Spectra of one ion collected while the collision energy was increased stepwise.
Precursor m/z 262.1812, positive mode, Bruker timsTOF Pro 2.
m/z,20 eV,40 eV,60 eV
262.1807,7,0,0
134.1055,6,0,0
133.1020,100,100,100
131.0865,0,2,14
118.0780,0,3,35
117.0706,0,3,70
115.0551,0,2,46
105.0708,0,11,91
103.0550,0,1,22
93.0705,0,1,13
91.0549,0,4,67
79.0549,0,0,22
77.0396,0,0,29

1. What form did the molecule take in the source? [M+H]+
2. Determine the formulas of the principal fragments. 133.1020 C10H13+; 131.0865 C10H11+; 118.0780 C9H10+; 117.0706 C9H9+; 115.0551 C9H7+; 105.0708 C8H9+; 103.0550 C8H7+; 91.0549 C7H7+
3. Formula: C16H23NO2
4. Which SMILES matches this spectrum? Cc1cc(C)c(CN2CCCC(C(=O)O)C2)c(C)c1
